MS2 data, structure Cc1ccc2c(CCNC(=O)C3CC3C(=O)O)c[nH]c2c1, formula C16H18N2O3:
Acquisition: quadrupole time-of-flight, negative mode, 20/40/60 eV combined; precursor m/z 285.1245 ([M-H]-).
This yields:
Ion m/z	intensity	Ion
241.135	100	C15H17N2O-
285.125	87	C16H17N2O3-
84.046	49	C4H6NO-
110.025	17	C5H4NO2-
267.115	7	C16H15N2O2-
173.108	4	C11H13N2-
CCS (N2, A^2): 166.7
